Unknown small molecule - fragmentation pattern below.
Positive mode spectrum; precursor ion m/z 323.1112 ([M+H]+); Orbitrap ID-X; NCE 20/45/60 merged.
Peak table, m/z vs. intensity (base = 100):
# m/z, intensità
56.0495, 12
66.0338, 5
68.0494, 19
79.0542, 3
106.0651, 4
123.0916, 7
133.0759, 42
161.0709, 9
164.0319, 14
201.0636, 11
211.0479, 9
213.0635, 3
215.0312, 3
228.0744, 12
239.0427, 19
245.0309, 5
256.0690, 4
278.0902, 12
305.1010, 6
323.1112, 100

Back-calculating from [M+H]+, 323.1112 - 1.0073 yields a neutral mass of 322.1039 Da.
Taking C15H13F3N4O from the 33 candidates at 5 ppm (-0.7 ppm error, RDBE 10).
Consistent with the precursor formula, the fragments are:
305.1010 C15H12F3N4+, loss of water (H2O)
161.0709 C9H9N2O+, loss of C6H5F3N2
133.0759 C8H9N2+, loss of C7H5F3N2O
123.0916 C7H11N2+, loss of C8H3F3N2O
Annotation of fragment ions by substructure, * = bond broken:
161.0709 *Cc1nc(C2CC2)[nH]c(=O)c1C*
Final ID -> O=c1[nH]c(C2CC2)nc2c1CN(c1ccc(C(F)(F)F)cn1)C2 | C15H13F3N4O
